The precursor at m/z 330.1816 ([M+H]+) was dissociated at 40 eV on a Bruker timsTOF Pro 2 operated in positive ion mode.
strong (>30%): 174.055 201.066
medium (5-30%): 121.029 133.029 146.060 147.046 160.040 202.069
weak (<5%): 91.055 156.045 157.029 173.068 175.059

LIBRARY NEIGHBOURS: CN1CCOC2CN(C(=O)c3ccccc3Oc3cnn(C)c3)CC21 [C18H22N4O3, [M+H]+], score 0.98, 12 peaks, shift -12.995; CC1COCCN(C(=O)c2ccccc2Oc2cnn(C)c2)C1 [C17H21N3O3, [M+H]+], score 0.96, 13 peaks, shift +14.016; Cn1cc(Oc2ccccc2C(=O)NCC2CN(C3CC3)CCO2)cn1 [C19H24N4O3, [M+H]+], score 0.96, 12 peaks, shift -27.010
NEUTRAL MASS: 329.1739
FORMULA: C18H23N3O3
GROUPS: amide; methoxy; benzene ring; pyrazole
SMILES: COC1CCCN(C(=O)c2ccccc2Oc2cnn(C)c2)CC1
